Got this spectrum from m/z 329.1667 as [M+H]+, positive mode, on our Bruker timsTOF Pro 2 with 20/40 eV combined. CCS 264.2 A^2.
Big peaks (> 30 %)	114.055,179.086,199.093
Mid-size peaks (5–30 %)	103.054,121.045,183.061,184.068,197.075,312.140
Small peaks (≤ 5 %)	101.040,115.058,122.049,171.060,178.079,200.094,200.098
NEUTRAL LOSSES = H3N (ammonia) to 312.140
FORMULA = C19H21FN2O2
SMILES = CC(CC(N)=O)C(=O)NC(Cc1ccccc1)c1ccccc1F
